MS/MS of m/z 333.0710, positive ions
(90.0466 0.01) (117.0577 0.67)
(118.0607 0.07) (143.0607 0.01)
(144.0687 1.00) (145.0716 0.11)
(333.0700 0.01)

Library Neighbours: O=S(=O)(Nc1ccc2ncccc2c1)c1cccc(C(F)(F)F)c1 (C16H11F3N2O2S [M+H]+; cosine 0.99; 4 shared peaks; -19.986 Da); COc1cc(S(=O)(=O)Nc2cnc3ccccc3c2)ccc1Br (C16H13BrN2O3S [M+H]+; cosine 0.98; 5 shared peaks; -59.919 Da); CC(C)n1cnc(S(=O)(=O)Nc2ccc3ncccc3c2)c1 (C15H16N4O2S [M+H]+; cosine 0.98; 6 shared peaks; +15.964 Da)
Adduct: [M+H]+
Formula: C16H13FN2O3S
Smiles: c12ccccc1cc(NS(=O)(=O)c1ccc(F)c(OC)c1)cn2
Instrument: Bruker timsTOF Pro 2
Collision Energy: 40 eV
Ccs: 176.4
